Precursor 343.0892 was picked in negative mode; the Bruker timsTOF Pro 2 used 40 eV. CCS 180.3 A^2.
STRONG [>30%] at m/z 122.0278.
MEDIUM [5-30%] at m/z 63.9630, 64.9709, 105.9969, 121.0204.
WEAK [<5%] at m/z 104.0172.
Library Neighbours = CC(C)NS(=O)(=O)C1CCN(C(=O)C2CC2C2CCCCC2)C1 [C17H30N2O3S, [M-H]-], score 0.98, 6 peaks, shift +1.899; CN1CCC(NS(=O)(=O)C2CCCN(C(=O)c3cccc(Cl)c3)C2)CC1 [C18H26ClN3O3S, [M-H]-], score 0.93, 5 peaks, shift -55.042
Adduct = [M-H]-
Formula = C15H21ClN2O3S
Fragments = 122.0278 C3H8NO2S-; 121.0204 C3H7NO2S-; 105.9969 C2H4NO2S-; 64.9709 HO2S-; 63.9630 O2S-
Smiles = c1cc(C)cc(Cl)c1C(=O)N1CCC(S(=O)(=O)NC(C)C)C1
